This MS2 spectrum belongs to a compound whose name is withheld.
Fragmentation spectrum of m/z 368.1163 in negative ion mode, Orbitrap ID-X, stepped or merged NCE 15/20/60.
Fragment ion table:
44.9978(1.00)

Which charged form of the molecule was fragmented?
[M+HCOO]-
Which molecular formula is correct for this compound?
C17H14FN5O
What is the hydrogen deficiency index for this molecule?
13
Q: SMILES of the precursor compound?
O=C(c1cncc(-n2ccnn2)c1)N1CCCc2ccc(F)cc21
Give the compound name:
7-fluoro-1-[5-(1H-1,2,3-triazol-1-yl)pyridine-3-carbonyl]-1,2,3,4-tetrahydroquinoline
